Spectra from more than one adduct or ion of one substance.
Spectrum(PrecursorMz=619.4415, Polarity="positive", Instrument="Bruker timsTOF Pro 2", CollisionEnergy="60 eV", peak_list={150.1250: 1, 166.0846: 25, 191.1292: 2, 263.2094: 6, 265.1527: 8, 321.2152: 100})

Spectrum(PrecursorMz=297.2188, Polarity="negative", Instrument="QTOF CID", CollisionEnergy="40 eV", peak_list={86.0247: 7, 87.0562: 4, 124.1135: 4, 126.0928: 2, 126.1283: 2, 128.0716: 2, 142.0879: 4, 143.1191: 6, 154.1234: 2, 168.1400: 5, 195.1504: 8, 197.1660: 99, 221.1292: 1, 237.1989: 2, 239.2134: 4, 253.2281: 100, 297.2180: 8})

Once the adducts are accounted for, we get 298.2261 from 619.4415 as [2M+Na]+, 298.2261 from 297.2188 as [M-H]-.
{"formula": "C16H30N2O3", "fragments": "from the [M-H]- precursor, 253.2281 C15H29N2O-; 197.1660 C11H21N2O-; 195.1504 C11H19N2O-; 143.1191 C7H15N2O-; 86.0247 C3H4NO2-", "smiles": "CCC(C)N(CC(=O)O)CC(=O)NC1CCCC(C)C1C"}
